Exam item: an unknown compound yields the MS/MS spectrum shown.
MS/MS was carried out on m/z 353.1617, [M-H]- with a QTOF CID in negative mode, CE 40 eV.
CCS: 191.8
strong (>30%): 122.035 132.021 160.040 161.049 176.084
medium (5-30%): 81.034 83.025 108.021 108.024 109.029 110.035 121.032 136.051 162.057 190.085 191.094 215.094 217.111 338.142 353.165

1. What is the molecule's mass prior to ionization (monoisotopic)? 354.1692
2. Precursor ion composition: C19H21N4O3-
3. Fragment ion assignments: 338.142 C18H18N4O3-, 176.084 C9H10N3O-, 162.057 C9H8NO2-, 132.021 C6H2N3O-, 108.021 C4H2N3O-
4. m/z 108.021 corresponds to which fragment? C4H2N3O-
5. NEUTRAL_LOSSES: CH3 (a methyl radical) to 338.142
6. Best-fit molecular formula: C19H22N4O3
7. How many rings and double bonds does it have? 11
8. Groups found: methoxy; secondary amine; benzene ring; piperidine; furan
9. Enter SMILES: COc1ccc2oc(CNC3CCCN(c4ncc[nH]c4=O)C3)cc2c1
